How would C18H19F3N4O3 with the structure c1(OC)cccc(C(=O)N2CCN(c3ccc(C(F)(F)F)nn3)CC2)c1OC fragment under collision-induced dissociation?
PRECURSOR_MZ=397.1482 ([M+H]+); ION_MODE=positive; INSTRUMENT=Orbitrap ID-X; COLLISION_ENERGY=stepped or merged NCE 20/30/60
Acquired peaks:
{"peakList": [[79.0540, 3, "C6H7+"], [95.0489, 6, "C6H7O+"], [109.0282, 2], [121.0283, 5, "C7H5O2+"], [122.0361, 27], [150.0311, 4], [165.0547, 100, "C9H9O3+"], [168.0418, 6]]}
